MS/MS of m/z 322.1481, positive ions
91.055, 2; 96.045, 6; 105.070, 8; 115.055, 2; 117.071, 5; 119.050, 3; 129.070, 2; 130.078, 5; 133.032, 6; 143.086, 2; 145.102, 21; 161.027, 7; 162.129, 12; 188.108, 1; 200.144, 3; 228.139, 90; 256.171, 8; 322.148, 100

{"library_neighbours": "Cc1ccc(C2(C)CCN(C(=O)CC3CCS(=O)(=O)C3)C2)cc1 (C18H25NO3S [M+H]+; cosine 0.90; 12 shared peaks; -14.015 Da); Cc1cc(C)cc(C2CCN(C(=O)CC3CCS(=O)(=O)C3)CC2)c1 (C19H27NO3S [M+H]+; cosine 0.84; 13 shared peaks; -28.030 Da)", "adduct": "[M+H]+", "neutral_mass": "321.1399", "candidate_formulas": "C17H23NO3S (+3.0 ppm), C14H22ClF2N3O (-3.5 ppm), C16H26Cl2FN (-5.6 ppm), C12H21F2N5OS (-8.3 ppm), C17H20FNO4 (+9.9 ppm); 31 CHNOPSFCl formulas within 10 ppm", "formula": "C17H23NO3S", "smiles": "Cc1ccccc1C1CCN(C(=O)CC2CCS(=O)(=O)C2)C1", "instrument": "Bruker timsTOF Pro 2", "collision_energy": "stepped 20/40/60 eV", "ccs": "178.1"}
